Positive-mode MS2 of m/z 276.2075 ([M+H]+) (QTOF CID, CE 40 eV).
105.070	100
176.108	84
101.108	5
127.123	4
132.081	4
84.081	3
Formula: C16H25N3O
Fragments: 176.108 C11H14NO+; 132.081 C9H10N+; 127.123 C7H15N2+; 105.070 C8H9+; 101.108 C5H13N2+
Rdbe: 6
Groups: amide, tertiary amine, benzene ring, piperazine
Smiles: Cc1ccccc1CC(=O)NCCN1CCN(C)CC1
Name: 2-(2-methylphenyl)-N-[2-(4-methylpiperazin-1-yl)ethyl]acetamide
